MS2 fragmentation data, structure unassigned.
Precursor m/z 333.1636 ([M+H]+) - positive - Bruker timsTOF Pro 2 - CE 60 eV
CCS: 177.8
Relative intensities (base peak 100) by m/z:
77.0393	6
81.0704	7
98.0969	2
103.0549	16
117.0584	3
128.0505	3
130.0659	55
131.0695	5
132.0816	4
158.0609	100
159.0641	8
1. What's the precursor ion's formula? C18H25N2O2S+
2. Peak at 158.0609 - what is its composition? C10H8NO+
3. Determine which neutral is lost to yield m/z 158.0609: C8H17NOS
4. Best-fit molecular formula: C18H24N2O2S
5. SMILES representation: CCS(=O)C1CCCC(NC(=O)c2c(C)[nH]c3ccccc23)C1
6. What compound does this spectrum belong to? N-[3-(ethanesulfinyl)cyclohexyl]-2-methyl-1H-indole-3-carboxamide
